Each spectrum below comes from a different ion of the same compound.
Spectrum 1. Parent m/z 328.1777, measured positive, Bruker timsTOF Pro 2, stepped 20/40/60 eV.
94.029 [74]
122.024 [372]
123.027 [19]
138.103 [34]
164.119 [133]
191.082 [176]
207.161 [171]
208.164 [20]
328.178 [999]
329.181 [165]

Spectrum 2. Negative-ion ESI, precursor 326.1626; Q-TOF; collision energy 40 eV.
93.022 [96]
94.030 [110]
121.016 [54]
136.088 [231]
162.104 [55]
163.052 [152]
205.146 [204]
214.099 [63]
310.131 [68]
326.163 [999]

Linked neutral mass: 327.1704 from 328.1777 as [M+H]+; 327.1699 from 326.1626 as [M-H]-
FORMULA: C17H21N5O2
FRAGMENTS: from the [M-H]- precursor, 310.131 C16H16N5O2-; 205.146 C11H17N4-; 163.052 C8H7N2O2-; 136.088 C7H10N3-; 94.030 C5H4NO-
NAME: 5-{4-[2-(propan-2-yl)pyrimidin-4-yl]piperazine-1-carbonyl}-1,2-dihydropyridin-2-one
SMILES: CC(C)c1nccc(N2CCN(C(=O)c3ccc(=O)[nH]c3)CC2)n1
